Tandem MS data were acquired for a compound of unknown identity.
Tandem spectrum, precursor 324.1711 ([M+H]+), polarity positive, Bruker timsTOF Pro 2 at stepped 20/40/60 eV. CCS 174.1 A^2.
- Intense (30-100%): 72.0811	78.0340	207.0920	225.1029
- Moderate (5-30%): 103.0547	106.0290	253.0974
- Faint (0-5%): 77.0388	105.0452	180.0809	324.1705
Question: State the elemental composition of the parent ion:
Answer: C19H22N3O2+
Question: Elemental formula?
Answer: C19H21N3O2
Question: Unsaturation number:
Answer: 11
Question: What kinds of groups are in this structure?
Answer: amide; benzene ring; pyridine; pyrrolidine
Question: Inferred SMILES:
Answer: O=C(NC(Cc1ccccc1)C(=O)N1CCCC1)c1ccccn1
